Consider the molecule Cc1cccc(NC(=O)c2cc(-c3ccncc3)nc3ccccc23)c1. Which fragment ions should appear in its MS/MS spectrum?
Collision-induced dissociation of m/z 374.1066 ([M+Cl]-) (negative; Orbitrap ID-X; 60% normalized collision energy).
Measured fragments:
m/z 204.068; i 15 / m/z 205.076; i 100 / m/z 223.087; i 15
